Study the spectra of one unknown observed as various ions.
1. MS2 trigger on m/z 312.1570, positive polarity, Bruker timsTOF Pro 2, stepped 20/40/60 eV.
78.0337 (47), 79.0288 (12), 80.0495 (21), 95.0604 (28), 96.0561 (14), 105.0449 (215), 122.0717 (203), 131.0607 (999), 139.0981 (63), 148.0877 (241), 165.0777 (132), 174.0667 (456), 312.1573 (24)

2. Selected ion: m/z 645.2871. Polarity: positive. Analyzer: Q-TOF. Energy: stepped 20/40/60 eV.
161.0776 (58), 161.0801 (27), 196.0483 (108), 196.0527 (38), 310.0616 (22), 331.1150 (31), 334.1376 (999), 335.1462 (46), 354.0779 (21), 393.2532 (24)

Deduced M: 311.1497 from 312.1570 as [M+H]+; 311.1489 from 645.2871 as [2M+Na]+.
1. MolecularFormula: C15H17N7O
2. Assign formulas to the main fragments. from the [2M+Na]+ precursor, 334.1376 C15H17N7NaO+; 196.0483 C9H7N3NaO+
3. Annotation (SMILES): O=C(NCCNc1ncccn1)NCc1cn2ccccc2n1
